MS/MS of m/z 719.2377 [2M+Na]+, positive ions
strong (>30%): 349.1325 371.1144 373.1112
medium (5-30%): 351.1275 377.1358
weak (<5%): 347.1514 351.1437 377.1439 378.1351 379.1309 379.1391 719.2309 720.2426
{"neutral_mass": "348.1241", "formula": "C18H21ClN2O3", "rdbe": "9", "instrument": "Bruker timsTOF Pro 2", "collision_energy": "20 eV", "ccs": "261.6"}
